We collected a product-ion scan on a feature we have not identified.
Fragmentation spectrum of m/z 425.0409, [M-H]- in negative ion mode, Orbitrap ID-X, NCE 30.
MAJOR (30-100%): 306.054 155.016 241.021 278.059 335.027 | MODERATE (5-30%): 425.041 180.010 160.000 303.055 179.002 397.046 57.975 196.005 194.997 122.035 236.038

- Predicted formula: C16H18N4O4S3
- What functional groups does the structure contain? amide; lactam; sulfonamide; thioether; benzene ring
- Can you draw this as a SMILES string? CCSc1nnc(NC(=O)C2CCC(=O)N2S(=O)(=O)c2ccc(C)cc2)s1
- So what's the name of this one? N-[5-(ETHYLSULFANYL)-1,3,4-THIADIAZOL-2-YL]-1-(4-METHYLBENZENESULFONYL)-5-OXOPYRROLIDINE-2-CARBOXAMIDE
